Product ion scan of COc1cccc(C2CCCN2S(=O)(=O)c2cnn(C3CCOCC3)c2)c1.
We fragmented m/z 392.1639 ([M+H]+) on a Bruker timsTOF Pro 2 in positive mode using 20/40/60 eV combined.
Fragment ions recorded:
above 30% of base peak: 161.0970	392.1647 | 5-30%: 130.9918	146.0738	200.0497	215.0500	284.1075	308.1075 | below 5%: 85.0659	91.0553	119.0499	121.0670	129.0706	160.0185	176.1082	240.0699	244.0759
